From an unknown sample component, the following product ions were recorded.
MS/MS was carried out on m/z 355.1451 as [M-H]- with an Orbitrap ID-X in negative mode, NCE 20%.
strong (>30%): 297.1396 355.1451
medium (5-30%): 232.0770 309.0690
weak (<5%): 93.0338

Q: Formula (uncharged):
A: C20H21FN2O3
Q: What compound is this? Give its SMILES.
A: O=C(COc1ccccc1)NCC1CC(=O)N(Cc2ccc(F)cc2)C1
